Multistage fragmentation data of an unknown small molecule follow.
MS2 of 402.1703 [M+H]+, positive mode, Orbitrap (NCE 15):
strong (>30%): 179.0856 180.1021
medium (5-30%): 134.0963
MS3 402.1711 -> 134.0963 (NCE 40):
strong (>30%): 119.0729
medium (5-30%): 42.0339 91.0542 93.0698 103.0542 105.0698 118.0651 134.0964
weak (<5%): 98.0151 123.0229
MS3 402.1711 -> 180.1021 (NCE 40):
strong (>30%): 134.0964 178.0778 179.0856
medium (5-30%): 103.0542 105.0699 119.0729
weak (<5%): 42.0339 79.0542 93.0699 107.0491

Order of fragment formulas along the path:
C25H24NO4+ -(C16H12O4)-> C9H12N+
C25H24NO4+ -(C15H10O2)-> C10H14NO2+
Anyone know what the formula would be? C25H23NO4. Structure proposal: CN(C(=O)OCC1c2ccccc2-c2ccccc21)C(Cc1ccccc1)C(=O)O.
